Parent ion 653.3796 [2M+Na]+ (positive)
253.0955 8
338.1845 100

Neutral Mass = 315.1947
Formula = C18H25N3O2
Rdbe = 8
Smiles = C1CCN(CC(NC(=O)N(C)C2CCC2)c2ccccc2)C1=O
Instrument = Bruker timsTOF Pro 2
Collision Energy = 40 eV
Ccs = 262.0
